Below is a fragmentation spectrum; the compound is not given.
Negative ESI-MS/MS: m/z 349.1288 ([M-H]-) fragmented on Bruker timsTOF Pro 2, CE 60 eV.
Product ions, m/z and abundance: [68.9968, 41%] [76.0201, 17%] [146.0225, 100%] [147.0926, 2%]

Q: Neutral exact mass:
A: 350.1354
Q: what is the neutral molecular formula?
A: C17H17F3N4O
Q: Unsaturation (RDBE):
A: 10
Q: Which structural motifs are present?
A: amide, aniline nitrogen, pyridine, pyrrolidine, trifluoromethyl
Q: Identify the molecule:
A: N-{[2-(pyrrolidin-1-yl)pyridin-4-yl]methyl}-6-(trifluoromethyl)pyridine-3-carboxamide
Q: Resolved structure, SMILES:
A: C1CCN(c2cc(CNC(=O)c3ccc(C(F)(F)F)nc3)ccn2)C1
